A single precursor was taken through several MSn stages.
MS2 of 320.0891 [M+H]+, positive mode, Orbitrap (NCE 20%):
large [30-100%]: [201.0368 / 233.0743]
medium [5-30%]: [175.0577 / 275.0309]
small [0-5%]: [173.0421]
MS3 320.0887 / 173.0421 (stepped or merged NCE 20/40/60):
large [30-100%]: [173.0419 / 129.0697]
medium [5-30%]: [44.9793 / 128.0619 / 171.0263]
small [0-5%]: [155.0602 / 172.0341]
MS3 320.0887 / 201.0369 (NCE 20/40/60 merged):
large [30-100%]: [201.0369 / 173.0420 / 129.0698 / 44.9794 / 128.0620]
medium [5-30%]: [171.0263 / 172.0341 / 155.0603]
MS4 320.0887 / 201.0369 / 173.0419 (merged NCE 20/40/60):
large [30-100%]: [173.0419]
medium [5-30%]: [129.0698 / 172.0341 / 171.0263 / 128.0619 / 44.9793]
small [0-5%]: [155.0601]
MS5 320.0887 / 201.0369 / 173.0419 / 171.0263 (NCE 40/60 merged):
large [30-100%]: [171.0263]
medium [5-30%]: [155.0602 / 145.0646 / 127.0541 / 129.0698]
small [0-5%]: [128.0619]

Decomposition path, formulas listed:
C15H18N3OS2+, minus C4H9N3OS gives C11H9S+
C15H18N3OS2+, minus C3H9N3S gives C12H9OS+, minus CO gives C11H9S+, minus H2 gives C11H7S+
What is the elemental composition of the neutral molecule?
C15H17N3OS2
Molecular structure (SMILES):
CCNC(=S)NNC(=O)c1csc(C)c1-c1ccccc1
